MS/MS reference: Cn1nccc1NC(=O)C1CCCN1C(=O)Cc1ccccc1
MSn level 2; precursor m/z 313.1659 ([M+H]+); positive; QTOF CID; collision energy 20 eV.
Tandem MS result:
tall (above 30% of base peak):
70.065 [C4H8N+], 188.108 [C12H14NO+], 216.103 [C13H14NO2+], 313.167 [C17H21N4O2+]
medium (5-30%):
98.072 [C4H8N3+], 195.124 [C9H15N4O+]
CCS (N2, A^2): 172.1
